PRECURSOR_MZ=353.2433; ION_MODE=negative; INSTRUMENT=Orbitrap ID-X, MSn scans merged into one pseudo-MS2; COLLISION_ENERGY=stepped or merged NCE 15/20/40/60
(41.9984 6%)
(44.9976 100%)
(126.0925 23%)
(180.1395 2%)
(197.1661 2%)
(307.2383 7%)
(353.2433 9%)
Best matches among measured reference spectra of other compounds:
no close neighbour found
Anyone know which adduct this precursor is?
[M+HCOO]-
Neutral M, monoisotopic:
308.2464
Possible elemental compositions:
C11H29FN8O (+0.8 ppm), C18H32N2O2 (-4.2 ppm), C14H28N8 (+4.6 ppm); 5 CHNOPSFCl formulas within 5 ppm
Which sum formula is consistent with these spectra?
C18H32N2O2
Class-specific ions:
41.9984 = cyanate
Tentative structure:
O=C(NCCCCNC(=O)C1CCCCC1)C1CCCCC1
